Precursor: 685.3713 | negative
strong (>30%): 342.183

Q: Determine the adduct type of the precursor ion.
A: [2M-H]-
Q: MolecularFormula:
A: C19H25N3O3
Q: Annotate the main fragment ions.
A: 342.183 C19H24N3O3-
Q: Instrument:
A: Bruker timsTOF Pro 2
Q: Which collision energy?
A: 20 eV
Q: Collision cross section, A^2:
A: 259.2
